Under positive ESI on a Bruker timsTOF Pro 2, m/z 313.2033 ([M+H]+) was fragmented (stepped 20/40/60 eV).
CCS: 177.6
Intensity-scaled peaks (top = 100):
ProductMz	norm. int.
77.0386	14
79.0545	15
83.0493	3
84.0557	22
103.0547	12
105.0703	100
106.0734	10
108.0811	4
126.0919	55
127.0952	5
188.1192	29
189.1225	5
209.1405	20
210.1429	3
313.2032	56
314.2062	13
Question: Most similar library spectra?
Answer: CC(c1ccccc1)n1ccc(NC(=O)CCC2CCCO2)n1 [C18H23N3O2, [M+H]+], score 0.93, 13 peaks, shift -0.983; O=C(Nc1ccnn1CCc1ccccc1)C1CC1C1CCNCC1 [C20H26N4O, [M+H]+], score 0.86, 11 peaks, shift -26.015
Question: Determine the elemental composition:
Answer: C18H24N4O
Question: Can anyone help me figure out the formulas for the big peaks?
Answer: 209.1405 C10H17N4O+; 188.1192 C11H14N3+; 126.0919 C7H12NO+; 105.0703 C8H9+; 84.0557 C3H6N3+
Question: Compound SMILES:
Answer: CC(c1ccccc1)n1ccc(NC(=O)CC2CCCNC2)n1
